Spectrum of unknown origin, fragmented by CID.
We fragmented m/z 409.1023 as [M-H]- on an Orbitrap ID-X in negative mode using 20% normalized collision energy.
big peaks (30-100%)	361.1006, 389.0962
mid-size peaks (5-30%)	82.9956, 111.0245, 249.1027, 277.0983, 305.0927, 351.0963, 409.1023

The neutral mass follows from [M-H]- as 409.1023 + 1.0073 = 410.1096 Da.
Formula: C22H19FN2O3S, -1.1 ppm, RDBE 14 (one of 105 candidates at 5 ppm).
Identify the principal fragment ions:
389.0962 C22H17N2O3S-, loss of hydrogen fluoride (FH)
361.1006 C21H17N2O2S-, loss of CHFO
351.0963 C20H16FN2OS-, loss of C2H2O2
305.0927 C18H13N2O3-, loss of C4H5FS
111.0245 C9H3-, loss of C13H15FN2O3S
Pretty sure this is O=C(COc1ccccc1F)Nc1ccc2c(c1)CN(C(=O)c1cccs1)CC2 - formula checks out as C22H19FN2O3S.
